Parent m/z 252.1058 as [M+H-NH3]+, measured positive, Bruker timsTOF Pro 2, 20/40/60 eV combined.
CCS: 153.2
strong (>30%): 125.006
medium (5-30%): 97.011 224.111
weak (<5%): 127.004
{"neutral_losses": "CO (carbon monoxide) to 224.111", "formula": "C13H20N2O2S", "groups": "amide; thiophene", "smiles": "CCC(NC(=O)c1cscc1C)(C(N)=O)C(C)C"}
